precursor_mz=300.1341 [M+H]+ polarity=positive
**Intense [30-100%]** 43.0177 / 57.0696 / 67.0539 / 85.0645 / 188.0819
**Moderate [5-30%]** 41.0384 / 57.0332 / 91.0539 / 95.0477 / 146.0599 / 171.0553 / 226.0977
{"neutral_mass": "299.1270", "formula": "C16H17N3O3", "groups": "amide; benzene ring; pyrimidine", "smiles": "O=C(Nc1ncc(Oc2ccccc2)cn1)C1CCCCO1", "instrument": "Orbitrap ID-X", "collision_energy": "60% (normalized)"}
